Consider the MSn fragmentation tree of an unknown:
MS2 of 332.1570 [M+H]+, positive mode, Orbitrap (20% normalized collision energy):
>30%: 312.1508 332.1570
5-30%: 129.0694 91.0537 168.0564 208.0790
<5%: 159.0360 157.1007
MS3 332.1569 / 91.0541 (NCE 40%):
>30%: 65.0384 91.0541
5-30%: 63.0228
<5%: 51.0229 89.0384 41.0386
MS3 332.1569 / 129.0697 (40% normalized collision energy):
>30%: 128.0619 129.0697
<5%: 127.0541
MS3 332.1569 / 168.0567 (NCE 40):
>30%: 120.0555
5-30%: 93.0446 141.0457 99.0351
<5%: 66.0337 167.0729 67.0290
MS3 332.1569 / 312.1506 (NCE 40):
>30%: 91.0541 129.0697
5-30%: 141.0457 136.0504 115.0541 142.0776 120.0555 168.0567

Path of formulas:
C18H20F2N3O+, minus C11H13F2N3O gives C7H7+
C18H20F2N3O+, minus C8H11F2N3O gives C10H9+
C18H20F2N3O+, minus C11H13F gives C7H7FN3O+
C18H20F2N3O+, minus FH gives C18H19FN3O+
FORMULA: C18H19F2N3O
SMILES: Cn1cc(C(=O)N2CC3(CC(c4ccccc4)C3)C2)c(C(F)F)n1
